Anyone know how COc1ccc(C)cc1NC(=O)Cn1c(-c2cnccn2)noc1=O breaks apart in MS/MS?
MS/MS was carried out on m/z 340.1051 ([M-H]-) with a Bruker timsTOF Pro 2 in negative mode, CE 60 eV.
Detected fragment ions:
[119.0381,4] C5H3N4-
[120.0452,3] C7H6NO-
[121.0530,63] C5H5N4-
[132.0440,4] C8H6NO-
[148.0409,40] C8H6NO2-
[149.0493,2]
[163.0258,100] C6H3N4O2-
[183.0086,3]
[198.0636,3]
